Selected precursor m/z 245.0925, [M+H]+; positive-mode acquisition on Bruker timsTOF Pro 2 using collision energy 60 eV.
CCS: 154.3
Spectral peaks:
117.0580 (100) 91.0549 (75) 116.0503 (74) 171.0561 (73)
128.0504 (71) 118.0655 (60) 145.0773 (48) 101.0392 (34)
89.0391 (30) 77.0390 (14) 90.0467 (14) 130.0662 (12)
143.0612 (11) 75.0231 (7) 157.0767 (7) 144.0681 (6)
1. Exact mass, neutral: 244.0848
2. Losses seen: C3H6O2 (C3H6O2 (methyl acetate or propionic acid)) to 171.0561
3. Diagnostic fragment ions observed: 77.0390 = phenyl
4. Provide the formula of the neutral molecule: C13H12N2O3
5. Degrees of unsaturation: 9
6. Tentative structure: C(=O)(CCC(=O)O)Nc1cnc2ccccc2c1
